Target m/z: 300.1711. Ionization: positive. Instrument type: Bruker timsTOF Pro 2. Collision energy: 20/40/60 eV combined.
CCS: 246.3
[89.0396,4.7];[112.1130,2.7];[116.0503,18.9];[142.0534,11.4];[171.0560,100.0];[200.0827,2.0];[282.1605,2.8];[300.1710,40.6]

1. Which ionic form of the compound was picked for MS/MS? [M+H]+
2. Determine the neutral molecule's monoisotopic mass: 299.1634
3. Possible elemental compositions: C9H23ClFN7O (+0.5 ppm), C17H21N3O2 (+1.5 ppm), C12H24F3N3S (-1.6 ppm), C16H26ClNO2 (-4.6 ppm); 23 CHNOPSFCl formulas within 10 ppm
4. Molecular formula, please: C17H21N3O2
5. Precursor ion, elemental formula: C17H22N3O2+
6. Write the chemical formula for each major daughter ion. 171.0560 C10H7N2O+; 142.0534 C9H6N2+
7. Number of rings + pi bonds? 9
8. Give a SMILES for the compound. CC1CC(CO)CCN1C(=O)c1ccn(-c2ccccc2)n1
9. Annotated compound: [(2S,4S)-2-methyl-1-(1-phenyl-1H-pyrazole-3-carbonyl)piperidin-4-yl]methanol
